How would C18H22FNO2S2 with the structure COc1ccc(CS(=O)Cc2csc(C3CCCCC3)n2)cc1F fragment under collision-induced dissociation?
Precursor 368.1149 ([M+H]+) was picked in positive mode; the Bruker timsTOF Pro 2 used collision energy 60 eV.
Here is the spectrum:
strong (>30%): 139.0559 [C8H8FO+]
medium (5-30%): 77.0387 [C6H5+] 96.0371 [C6H5F+] 105.0338 [C7H5O+] 109.0450 [C7H6F+] 181.0925 [C10H15NS+]
weak (<5%): 91.0543 [C7H7+] 124.0325 [C7H5FO+]
CCS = 177.2
